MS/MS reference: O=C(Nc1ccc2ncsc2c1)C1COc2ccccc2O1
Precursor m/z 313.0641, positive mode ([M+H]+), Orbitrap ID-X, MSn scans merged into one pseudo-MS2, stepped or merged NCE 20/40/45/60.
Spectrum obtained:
Product m/z: 55.018,65.038,80.049,92.049,97.010,118.052,123.014,124.021,134.006,150.025,151.032,152.016,205.043,313.064
Int.: 12,9,4,2,4,4,9,5,3,13,37,23,100,56
label: C3H3O+,C5H5+,-,-,-,-,-,-,C7H4NS+,C7H6N2S+,C7H7N2S+,-,C10H9N2OS+,C16H13N2O3S+
